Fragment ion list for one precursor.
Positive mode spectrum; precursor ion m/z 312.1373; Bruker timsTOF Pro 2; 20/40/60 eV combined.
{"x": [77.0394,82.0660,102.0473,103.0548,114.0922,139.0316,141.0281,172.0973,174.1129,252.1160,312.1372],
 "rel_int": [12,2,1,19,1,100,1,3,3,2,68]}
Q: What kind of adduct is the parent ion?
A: [M+H]+
Q: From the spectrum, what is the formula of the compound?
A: C16H22ClNO3
Q: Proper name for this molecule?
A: methyl 2-{1-[(3-chloro-4-methylphenyl)methyl]piperidin-4-yl}-2-hydroxyacetate
Q: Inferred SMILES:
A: COC(=O)C(O)C1CCN(Cc2ccc(C)c(Cl)c2)CC1
